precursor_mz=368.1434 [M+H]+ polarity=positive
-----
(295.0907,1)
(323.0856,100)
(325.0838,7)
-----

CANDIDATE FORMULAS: C20H21N3O2S (+1.8 ppm), C12H25F4N3OS2 (-3.8 ppm), C12H20ClF2N7O2 (+7.1 ppm), C20H18FN3O3 (+7.9 ppm); 86 CHNOPSFCl formulas within 10 ppm
FORMULA: C20H21N3O2S
FRAGMENTS: 323.0856 C18H15N2O2S+
NEUTRAL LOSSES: C2H7N (dimethylamine or ethylamine) to 323.0856
SMILES: Cc1ccc(-n2c(SC(C)C(=O)N(C)C)nc3ccccc3c2=O)cc1
NAME: N,N-dimethyl-2-{[3-(4-methylphenyl)-4-oxo-3,4-dihydroquinazolin-2-yl]sulfanyl}propanamide
INSTRUMENT: Bruker timsTOF Pro 2
COLLISION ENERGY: 20 eV
CCS: 187.8
